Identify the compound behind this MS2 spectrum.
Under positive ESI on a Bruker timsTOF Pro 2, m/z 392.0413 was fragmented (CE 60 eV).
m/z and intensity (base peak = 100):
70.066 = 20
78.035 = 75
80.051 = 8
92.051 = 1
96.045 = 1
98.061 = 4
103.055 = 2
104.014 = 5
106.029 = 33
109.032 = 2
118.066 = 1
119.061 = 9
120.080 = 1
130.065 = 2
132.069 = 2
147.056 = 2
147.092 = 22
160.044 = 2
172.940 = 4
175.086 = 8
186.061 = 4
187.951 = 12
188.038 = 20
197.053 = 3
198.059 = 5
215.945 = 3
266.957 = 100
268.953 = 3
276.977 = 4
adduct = [M+H]+
neutral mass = 391.0332
precursor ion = C17H16BrFN3O2+
fragments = 187.951 C6H4BrFN+; 175.086 C10H11N2O+; 119.061 C7H7N2+; 106.029 C6H4NO+; 70.066 C4H8N+
diagnostic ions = 70.066 = pyrrolinium (proline/pyrrolidine immonium)
formula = C17H15BrFN3O2
rdbe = 11
groups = amide; benzene ring; pyridine; pyrrolidine; aryl fluoride; aryl bromide
smiles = O=C(Nc1ccc(Br)c(F)c1)c1cccc(C(=O)N2CCCC2)n1
